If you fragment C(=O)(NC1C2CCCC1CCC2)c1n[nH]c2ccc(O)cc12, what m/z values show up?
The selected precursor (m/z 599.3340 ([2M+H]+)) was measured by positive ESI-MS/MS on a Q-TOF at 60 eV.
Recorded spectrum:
* 161.0344,100 C8H5N2O2+
* 161.0267,45
* 161.0392,20
